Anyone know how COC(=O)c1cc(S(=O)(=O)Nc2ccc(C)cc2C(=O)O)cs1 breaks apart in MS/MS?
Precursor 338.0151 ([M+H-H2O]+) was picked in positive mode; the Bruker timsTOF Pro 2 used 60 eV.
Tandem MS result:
strong (>30%): 104.050 [C7H6N+] 186.037
medium (5-30%): 77.039 [C6H5+] 78.046 [C6H6+] 105.034 [C7H5O+] 106.041 [C7H6O+] 115.054 128.050 133.052 [C8H7NO+] 142.065 170.061 185.029 187.045 213.025 214.032 215.040
Ion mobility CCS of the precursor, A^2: 172.4
